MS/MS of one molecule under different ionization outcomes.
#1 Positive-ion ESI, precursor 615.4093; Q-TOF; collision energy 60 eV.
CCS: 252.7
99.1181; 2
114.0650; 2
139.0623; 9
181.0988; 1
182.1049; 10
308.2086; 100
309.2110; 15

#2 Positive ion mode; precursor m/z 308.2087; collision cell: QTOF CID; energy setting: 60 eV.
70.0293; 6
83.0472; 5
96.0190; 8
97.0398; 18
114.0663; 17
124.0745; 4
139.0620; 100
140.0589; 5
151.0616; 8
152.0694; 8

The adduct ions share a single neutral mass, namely 307.2010 from 615.4093 as [2M+H]+, 307.2014 from 308.2087 as [M+H]+.
- State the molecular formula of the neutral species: C15H25N5O2
- What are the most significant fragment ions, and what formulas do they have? from the [2M+H]+ precursor, 308.2086 C15H26N5O2+; 182.1049 C7H12N5O+; 139.0623 C5H7N4O+
- State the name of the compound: 2-ethyl-N-methyl-N-({8-oxo-5H,6H,7H,8H-[1,2,4]triazolo[4,3-a]pyrazin-3-yl}methyl)hexanamide
- Please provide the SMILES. C(CC)(CCCC)C(=O)N(C)Cc1nnc2n1CCNC2=O
